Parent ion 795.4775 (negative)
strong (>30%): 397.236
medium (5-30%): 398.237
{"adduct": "[2M-H]-", "formula": "C21H30N6O2", "fragments": "397.236 C21H29N6O2-", "instrument": "Bruker timsTOF Pro 2", "collision_energy": "20 eV", "ccs": "286.5"}
